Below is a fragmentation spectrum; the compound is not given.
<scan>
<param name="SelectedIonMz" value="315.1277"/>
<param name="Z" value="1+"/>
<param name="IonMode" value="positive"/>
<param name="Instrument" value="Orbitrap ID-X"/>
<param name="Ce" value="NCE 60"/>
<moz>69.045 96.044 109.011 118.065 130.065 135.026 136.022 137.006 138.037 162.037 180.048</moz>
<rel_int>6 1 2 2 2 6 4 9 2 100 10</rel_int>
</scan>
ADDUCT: [M+H]+
FORMULA: C16H18N4OS
SMILES: O=C(CC(c1ccsc1)n1cccc1)NCCn1ccnc1
NAME: EiM08-39310
